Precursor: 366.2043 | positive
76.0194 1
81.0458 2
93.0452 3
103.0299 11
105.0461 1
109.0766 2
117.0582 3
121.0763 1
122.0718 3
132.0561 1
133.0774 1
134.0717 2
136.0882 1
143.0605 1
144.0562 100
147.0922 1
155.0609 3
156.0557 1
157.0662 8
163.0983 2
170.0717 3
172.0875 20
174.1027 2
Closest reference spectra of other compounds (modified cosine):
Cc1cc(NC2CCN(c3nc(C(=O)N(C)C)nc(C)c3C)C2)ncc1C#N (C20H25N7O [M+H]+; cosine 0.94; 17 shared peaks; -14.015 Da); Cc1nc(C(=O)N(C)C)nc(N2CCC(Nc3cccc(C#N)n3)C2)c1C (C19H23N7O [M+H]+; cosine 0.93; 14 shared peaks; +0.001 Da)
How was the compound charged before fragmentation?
[M+H]+
Elemental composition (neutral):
C19H23N7O
Proposed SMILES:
C1C(Nc2ccc(C#N)cn2)CCN1c1nc(C(=O)N(C)C)nc(C)c1C
Instrument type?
Bruker timsTOF Pro 2
Energy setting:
60 eV
Collision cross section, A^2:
191.8
